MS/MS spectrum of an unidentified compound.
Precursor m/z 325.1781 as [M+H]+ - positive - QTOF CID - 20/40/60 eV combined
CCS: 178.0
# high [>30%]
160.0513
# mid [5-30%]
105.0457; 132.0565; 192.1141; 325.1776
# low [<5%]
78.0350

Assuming [M+H]+, subtracting the adduct gives 325.1781 - 1.0073 = 324.1708 Da for the neutral.
10 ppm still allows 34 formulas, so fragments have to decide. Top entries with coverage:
C14H21FN6O2 -0.6 ppm, 100%
C15H25N4O2P -2.1 ppm, 100%
C17H20N6O +3.0 ppm, 100%
C11H22F2N6O3 -4.1 ppm, 100%
C16H24N2O5 +7.1 ppm, 100%
Tied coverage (C17H20N6O / C16H24N2O5). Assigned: C17H20N6O | +3.0 ppm | RDBE 11
Fragments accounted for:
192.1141 C10H14N3O+, loss of C7H7N3
160.0513 C8H6N3O+, loss of C9H15N3
132.0565 C7H6N3+, loss of C10H15N3O
105.0457 C6H5N2+, loss of C11H16N4O
Here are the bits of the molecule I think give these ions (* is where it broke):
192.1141 *C(=O)N1CCCC(c2cc(C)[nH]n2)C1
160.0513 *C(=O)c1cnn2ccc(C)nc12
132.0565 *c1cnn2ccc(C)nc12
Formula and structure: C17H20N6O; Cc1ccn2ncc(C(=O)N3CCCC(c4cc(C)[nH]n4)C3)c2n1
